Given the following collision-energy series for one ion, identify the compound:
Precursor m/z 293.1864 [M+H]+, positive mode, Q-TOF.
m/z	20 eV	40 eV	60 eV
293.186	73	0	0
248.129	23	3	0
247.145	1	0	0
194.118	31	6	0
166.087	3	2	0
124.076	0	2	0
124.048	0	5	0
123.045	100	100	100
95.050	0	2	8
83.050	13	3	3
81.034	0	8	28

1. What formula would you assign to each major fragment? 248.129 C14H18NO3+, 194.118 C11H16NO2+, 123.045 C7H7O2+, 83.050 C5H7O+, 81.034 C5H5O+
2. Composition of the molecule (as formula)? C16H24N2O3
3. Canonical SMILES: CCN1CCN(C(=O)c2cc(C)oc2C)CC12CCOC2
